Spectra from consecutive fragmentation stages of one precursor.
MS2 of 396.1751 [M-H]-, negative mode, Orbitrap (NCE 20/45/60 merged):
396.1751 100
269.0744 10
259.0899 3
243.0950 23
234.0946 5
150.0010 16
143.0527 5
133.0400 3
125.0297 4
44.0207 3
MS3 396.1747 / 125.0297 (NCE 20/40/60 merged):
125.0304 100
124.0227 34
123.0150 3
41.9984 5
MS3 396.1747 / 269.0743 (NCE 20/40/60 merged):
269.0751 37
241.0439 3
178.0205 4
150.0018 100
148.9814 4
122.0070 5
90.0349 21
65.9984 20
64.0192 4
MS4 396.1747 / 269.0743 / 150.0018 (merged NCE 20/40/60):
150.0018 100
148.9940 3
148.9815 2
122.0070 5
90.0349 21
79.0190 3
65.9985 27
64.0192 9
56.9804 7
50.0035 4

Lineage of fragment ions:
C22H26N3O2S-, minus C16H19N2O2 gives C6H7NS-
C22H26N3O2S-, minus C7H13NO gives C15H13N2OS-, minus C8H9N gives C7H4NOS-
- Top-ranked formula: C22H27N3O2S
- What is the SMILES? NC(=O)c1c(NC(=O)C2CCCCC2)sc2c1CCN(Cc1ccccc1)C2
